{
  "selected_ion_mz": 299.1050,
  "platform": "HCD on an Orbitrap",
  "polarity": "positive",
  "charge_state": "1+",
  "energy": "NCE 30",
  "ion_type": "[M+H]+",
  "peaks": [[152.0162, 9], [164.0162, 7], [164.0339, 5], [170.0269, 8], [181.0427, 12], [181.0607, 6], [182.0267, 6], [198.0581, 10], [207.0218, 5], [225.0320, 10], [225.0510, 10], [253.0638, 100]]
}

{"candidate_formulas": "C16H14F4O (-1.2 ppm), C14H19FN2S2 (+1.2 ppm), C15H19ClO4 (+1.8 ppm), C13H18N2O4S (-3.4 ppm), C11H17F3N2O2S (+4.8 ppm); 22 CHNOPSFCl formulas within 5 ppm", "formula": "C13H18N2O4S", "precursor_ion": "C13H19N2O4S+", "neutral_losses": "C2H6O (ethanol) to 253.0638", "class": "Organoheterocyclic compounds > Thiophenes", "groups": "ester; carbamate; thiophene", "smiles": "CCOC(=O)c1c(N)sc2c1CCN(C(=O)OCC)C2"}
